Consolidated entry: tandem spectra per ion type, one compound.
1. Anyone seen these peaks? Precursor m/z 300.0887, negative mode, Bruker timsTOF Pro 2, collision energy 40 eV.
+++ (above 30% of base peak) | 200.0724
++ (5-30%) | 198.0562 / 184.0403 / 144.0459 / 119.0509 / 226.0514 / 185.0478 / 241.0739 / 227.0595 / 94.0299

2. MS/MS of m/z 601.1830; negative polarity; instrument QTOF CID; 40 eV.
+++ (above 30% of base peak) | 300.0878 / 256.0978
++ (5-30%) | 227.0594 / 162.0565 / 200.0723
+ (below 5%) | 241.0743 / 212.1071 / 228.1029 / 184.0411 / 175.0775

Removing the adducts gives 301.0960 from 300.0887 as [M-H]-; 301.0951 from 601.1830 as [2M-H]-.
Question: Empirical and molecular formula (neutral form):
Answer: C16H15NO5
Question: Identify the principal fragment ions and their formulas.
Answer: from the [M-H]- precursor, 226.0514 C13H8NO3-; 200.0724 C12H10NO2-; 198.0562 C12H8NO2-; 144.0459 C9H6NO-; 119.0509 C8H7O-
Question: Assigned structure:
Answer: Cc1oc(CNC(=O)c2ccc3c(c2)CCO3)cc1C(=O)O
